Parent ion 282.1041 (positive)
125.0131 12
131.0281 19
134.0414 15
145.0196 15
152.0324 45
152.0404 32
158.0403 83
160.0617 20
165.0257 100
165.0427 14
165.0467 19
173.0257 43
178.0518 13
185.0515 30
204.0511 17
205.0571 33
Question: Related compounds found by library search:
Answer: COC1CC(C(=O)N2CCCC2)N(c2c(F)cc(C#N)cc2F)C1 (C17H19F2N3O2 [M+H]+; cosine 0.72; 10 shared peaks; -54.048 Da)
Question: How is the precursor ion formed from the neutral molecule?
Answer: [M+H]+
Question: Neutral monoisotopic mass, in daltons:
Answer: 281.0976
Question: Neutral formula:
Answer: C13H13F2N3O2
Question: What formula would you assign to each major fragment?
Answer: 205.0571 C11H7F2N2+; 204.0511 C11H6F2N2+; 185.0515 C11H6FN2+; 165.0257 C8H3F2N2+; 152.0324 C8H4F2N+; 145.0196 C8H2FN2+; 125.0131 C8HN2+
Question: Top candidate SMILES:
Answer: COC1CC(C(N)=O)N(c2c(F)cc(C#N)cc2F)C1
Question: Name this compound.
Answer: (2S,4S)-1-(4-cyano-2,6-difluorophenyl)-4-methoxypyrrolidine-2-carboxamide
Question: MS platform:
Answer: Bruker timsTOF Pro 2
Question: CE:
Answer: 60 eV
Question: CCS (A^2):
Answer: 232.8
